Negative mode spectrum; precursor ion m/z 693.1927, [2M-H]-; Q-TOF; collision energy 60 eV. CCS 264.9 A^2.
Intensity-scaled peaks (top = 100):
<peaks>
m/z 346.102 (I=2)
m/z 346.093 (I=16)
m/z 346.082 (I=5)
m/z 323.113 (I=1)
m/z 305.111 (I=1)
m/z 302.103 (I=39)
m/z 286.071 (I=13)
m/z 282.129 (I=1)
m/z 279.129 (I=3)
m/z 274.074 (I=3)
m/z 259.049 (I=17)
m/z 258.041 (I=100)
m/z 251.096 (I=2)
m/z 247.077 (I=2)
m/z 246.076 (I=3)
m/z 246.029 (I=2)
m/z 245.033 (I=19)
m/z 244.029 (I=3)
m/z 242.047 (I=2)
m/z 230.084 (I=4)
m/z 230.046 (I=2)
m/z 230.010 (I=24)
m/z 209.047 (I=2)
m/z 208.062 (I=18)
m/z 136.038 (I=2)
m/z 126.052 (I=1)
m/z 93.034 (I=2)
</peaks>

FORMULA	C17H17NO7
SMILES	COc1cc(C(=O)NCc2cc(C(=O)O)c(C)o2)cc2c1OCCO2
